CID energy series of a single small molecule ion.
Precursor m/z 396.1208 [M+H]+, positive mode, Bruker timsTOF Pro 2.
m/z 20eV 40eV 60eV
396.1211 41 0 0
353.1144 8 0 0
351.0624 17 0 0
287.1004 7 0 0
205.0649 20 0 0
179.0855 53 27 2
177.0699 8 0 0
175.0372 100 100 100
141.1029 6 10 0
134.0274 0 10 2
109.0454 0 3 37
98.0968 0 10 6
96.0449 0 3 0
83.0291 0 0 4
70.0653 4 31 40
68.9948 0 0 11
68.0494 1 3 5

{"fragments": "351.0624 C13H14F3N2O4S+; 175.0372 C8H6F3O+; 134.0274 C4H8NO2S+; 70.0653 C4H8N+; 68.9948 CF3+", "formula": "C15H20F3N3O4S", "smiles": "CCNS(=O)(=O)C1CCN(C(=O)NCc2ccc(OC(F)(F)F)cc2)C1"}
